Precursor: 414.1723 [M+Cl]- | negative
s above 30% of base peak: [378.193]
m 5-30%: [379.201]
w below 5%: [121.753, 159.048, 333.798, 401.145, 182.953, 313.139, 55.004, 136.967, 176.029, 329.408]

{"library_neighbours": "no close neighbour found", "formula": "C20H30ClN3O2", "smiles": "C1CC(NC(=O)C(C)NC(=O)C(C)(C)C)CCN1Cc1ccc(Cl)cc1", "instrument": "Bruker timsTOF Pro 2", "collision_energy": "40 eV", "ccs": "206.4"}
